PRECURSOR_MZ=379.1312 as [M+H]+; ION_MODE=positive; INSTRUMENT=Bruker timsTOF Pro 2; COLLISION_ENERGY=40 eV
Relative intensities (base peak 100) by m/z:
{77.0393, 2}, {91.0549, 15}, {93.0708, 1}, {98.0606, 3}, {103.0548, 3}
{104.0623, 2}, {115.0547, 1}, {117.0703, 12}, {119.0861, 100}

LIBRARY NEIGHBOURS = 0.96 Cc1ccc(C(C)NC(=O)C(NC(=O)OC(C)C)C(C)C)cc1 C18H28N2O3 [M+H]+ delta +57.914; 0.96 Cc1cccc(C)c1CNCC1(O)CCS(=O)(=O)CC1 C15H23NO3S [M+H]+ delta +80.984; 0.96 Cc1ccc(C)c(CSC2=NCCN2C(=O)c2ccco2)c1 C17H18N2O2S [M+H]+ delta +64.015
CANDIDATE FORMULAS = C21H18F4O2 (-1.0 ppm), C11H27N2O8PS (+3.6 ppm), C16H21F3N2O3S (+3.8 ppm), C13H25F2O8P (-4.2 ppm), C10H22Cl2F2N8O (-5.9 ppm); 130 CHNOPSFCl formulas within 10 ppm
FORMULA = C16H21F3N2O3S
PRECURSOR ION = C16H22F3N2O3S+
RDBE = 6
NAME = 2-methyl-N-[2-(4-methylphenyl)ethyl]-1,1-dioxo-N-(2,2,2-trifluoroethyl)-1lambda6,2-thiazolidine-5-carboxamide
SMILES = Cc1ccc(CCN(CC(F)(F)F)C(=O)C2CCN(C)S2(=O)=O)cc1
